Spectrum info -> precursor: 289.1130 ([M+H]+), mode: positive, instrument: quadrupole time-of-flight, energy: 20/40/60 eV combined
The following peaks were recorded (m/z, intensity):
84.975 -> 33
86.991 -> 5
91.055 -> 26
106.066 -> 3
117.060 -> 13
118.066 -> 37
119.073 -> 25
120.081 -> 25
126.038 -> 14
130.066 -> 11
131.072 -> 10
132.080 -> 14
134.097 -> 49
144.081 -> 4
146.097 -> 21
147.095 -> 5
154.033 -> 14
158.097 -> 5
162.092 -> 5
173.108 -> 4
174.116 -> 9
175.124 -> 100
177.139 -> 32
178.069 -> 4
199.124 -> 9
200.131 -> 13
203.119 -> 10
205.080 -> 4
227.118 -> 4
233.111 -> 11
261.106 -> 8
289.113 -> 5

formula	C14H16N4OS
smiles	Cc1ccccc1N1CCN(C(=O)c2cnns2)CC1
